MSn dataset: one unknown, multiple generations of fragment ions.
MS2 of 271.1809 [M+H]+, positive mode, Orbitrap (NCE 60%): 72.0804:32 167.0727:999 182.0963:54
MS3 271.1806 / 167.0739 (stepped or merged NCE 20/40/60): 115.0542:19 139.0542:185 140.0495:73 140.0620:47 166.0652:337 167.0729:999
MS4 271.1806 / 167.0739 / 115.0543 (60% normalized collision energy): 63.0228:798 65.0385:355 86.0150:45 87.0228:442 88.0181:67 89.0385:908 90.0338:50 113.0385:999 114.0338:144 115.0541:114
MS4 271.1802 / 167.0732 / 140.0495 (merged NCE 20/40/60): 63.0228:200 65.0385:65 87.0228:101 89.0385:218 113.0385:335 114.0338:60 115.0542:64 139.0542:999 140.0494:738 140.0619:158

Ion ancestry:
C17H23N2O+, minus C5H14NO gives C12H9N+, minus C3H2N gives C9H7+
C17H23N2O+, minus C5H14NO gives C12H9N+, minus C2H3 gives C10H6N+
Which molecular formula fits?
C17H22N2O
What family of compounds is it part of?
Benzylethers
Putative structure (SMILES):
CN(C)CCOC(C)(c1ccccc1)c1ccccn1
Molecule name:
UNII-WC177DTO9Q
